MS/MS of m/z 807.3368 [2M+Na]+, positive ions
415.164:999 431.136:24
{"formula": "C23H24N2O4", "instrument": "Bruker timsTOF Pro 2", "collision_energy": "20/40/60 eV combined", "ccs": "273.7"}
